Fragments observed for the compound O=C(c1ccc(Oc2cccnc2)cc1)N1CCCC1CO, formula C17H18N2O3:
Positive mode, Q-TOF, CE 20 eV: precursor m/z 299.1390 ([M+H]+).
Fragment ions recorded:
Mass | 84.0810 | 198.0557 | 299.1399
RA | 17 | 100 | 31
assignment | C5H10N+ | C12H8NO2+ | C17H19N2O3+
CCS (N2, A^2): 175.8
